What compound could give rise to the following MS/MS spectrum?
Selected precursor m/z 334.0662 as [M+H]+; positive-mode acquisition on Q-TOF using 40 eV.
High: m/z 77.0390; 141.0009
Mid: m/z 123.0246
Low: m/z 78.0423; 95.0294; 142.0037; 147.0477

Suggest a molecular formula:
C15H12FN3O3S
Best-matching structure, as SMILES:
O=S(=O)(NCc1noc(-c2cccc(F)c2)n1)c1ccccc1
Structure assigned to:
N-{[5-(3-fluorophenyl)-1,2,4-oxadiazol-3-yl]methyl}benzenesulfonamide
